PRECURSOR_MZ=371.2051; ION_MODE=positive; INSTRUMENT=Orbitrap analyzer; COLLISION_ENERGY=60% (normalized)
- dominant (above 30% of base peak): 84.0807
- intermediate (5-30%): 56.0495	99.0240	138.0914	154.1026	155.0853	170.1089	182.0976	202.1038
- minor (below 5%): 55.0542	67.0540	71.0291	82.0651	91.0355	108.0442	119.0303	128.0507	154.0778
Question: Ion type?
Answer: [M+H]+
Question: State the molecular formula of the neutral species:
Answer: C18H25F3N4O
Question: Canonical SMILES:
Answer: CC(C)c1ncnc(N(C)C2CCCN(C(=O)C3CC(F)(F)C3)C2)c1F
